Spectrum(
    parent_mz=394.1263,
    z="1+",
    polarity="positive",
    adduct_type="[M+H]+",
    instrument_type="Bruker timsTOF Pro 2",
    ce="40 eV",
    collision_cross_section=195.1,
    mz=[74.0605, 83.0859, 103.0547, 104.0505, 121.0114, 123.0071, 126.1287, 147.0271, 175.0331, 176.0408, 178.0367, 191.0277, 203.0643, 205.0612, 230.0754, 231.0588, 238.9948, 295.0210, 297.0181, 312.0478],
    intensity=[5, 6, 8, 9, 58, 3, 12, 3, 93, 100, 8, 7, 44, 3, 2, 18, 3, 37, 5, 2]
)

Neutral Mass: 393.1181
Precursor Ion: C18H24N3O3S2+
Fragments: 295.0210 C12H11N2O3S2+; 176.0408 C9H8N2S+; 175.0331 C9H7N2S+; 126.1287 C8H16N+; 83.0859 C6H11+
Formula: C18H23N3O3S2
Rdbe: 9
Groups: amide; benzene ring
Smiles: CC(C(=O)NC1CCCCC1)S(=O)(=O)Cc1nnc(-c2ccccc2)s1
Name: N-cyclohexyl-2-[(5-phenyl-1,3,4-thiadiazol-2-yl)methanesulfonyl]propanamide
